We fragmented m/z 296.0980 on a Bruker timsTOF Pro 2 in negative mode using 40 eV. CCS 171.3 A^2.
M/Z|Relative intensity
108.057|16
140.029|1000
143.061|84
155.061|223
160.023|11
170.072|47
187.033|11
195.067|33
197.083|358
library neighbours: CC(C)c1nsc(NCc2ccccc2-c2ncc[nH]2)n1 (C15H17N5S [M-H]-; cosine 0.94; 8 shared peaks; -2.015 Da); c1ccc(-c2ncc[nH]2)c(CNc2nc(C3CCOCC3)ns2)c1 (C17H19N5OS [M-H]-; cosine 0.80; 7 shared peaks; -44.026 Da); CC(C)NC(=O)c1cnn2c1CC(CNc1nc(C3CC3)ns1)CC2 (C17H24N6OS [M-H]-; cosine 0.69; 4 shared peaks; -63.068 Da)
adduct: [M-H]-
candidate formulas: C15H15N5S (+1.5 ppm), C13H22Cl2FNO (-3.3 ppm), C9H17F2N5O2S (-6.1 ppm), C9H20ClN5O2S (+8.9 ppm); 33 CHNOPSFCl formulas within 10 ppm
formula: C15H15N5S
fragments: 170.072 C10H8N3-, 155.061 C10H7N2-, 143.061 C9H7N2-, 140.029 C5H6N3S-
smiles: c1ccc(-c2ncc[nH]2)c(CNc2nc(C3CC3)ns2)c1
